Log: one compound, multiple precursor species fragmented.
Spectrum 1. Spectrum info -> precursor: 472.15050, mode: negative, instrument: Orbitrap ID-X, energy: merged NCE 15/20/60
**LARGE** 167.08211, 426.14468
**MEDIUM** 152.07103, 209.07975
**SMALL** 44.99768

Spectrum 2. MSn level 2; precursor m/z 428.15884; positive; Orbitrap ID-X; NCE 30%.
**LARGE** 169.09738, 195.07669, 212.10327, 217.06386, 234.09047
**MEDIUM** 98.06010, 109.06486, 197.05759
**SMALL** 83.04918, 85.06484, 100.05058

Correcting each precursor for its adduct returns 427.1523 from 472.15050 as [M+HCOO]-, 427.1516 from 428.15884 as [M+H]+.
Anyone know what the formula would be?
C20H21F4N3O3
Interpreted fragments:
from the [M+H]+ precursor, 234.09047 C11H12F4N+, 217.06386 C11H9F4+, 212.10327 C9H14N3O3+, 195.07669 C9H11N2O3+, 169.09738 C8H13N2O2+
Proposed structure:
O=C(NCC1(c2cc(F)cc(C(F)(F)F)c2)CC1)Nc1cc(C2CCOCC2)on1
